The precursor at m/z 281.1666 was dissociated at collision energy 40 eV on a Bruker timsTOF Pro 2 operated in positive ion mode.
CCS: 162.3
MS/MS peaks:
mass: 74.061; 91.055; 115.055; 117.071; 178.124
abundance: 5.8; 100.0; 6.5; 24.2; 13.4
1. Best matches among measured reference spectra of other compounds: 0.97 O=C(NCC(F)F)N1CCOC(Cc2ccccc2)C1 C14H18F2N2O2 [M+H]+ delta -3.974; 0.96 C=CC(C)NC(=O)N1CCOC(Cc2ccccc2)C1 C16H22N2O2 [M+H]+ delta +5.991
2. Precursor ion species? [M+H]+
3. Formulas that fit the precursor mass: C15H21FN2O2 (+2.2 ppm), C18H20N2O (+6.3 ppm), C8H18F2N8O (+7.7 ppm); 13 CHNOPSFCl formulas within 10 ppm
4. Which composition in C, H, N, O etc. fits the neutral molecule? C15H21FN2O2
5. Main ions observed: 91.055 C7H7+, 74.061 C3H8NO+
6. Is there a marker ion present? 91.055 = benzyl/tropylium
7. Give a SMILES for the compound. O=C(NCCCF)N1CCOC(Cc2ccccc2)C1
8. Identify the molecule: 2-benzyl-N-(3-fluoropropyl)morpholine-4-carboxamide
